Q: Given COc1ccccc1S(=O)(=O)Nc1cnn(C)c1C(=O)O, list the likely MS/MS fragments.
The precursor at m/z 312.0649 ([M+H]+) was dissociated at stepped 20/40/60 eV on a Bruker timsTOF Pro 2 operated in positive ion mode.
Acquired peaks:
dominant, above 30% of base peak:
77.0391 [C6H5+] / 96.0561 [C4H6N3+] / 97.0109 [C5H5S+] / 97.0636 / 124.0505 [C5H6N3O+] / 125.0061 [C6H5OS+] / 155.0165 [C7H7O2S+] / 171.0114 [C7H7O3S+] / 268.0752 [C11H14N3O3S+] / 312.0651 [C12H14N3O5S+]
intermediate, 5-30%:
79.0545 [C6H7+] / 123.0438 / 136.0760 / 141.0538 / 163.0857 / 204.1147
CCS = 169.1
